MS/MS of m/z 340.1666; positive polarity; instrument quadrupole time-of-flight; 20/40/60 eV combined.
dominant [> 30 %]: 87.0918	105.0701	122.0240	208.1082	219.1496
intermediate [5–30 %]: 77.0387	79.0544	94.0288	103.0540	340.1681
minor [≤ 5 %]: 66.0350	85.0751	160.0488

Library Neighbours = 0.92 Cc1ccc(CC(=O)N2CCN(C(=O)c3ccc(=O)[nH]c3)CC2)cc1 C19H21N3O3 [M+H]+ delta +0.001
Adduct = [M+H]+
Candidate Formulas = C13H27Cl2N5O (+0.2 ppm), C19H21N3O3 (+3.0 ppm), C17H18FN7 (-4.3 ppm); 43 CHNOPSFCl formulas within 10 ppm
Formula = C19H21N3O3
Smiles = Cc1cccc(CC(=O)N2CCN(C(=O)c3ccc(=O)[nH]c3)CC2)c1
Name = 5-{4-[2-(3-methylphenyl)acetyl]piperazine-1-carbonyl}-1,2-dihydropyridin-2-one
